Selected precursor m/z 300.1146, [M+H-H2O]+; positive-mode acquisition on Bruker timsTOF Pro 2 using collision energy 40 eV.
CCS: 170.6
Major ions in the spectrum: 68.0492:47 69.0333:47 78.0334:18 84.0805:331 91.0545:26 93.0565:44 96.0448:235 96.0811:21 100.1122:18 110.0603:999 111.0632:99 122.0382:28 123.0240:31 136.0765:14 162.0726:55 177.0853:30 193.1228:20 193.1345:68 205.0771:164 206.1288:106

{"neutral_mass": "317.1176", "precursor_ion": "C16H15FN3O2+", "fragments": "205.0771 C11H10FN2O+; 110.0603 C6H8NO+; 96.0448 C5H6NO+; 93.0565 C6H7N+; 84.0805 C5H10N+; 69.0333 C4H5O+; 68.0492 C4H6N+", "formula": "C16H16FN3O3", "rdbe": "10", "groups": "amide, alcohol, benzene ring, aryl fluoride", "smiles": "C=CC(O)C(=O)N1CC(C)(c2nnc(-c3ccccc3F)o2)C1"}
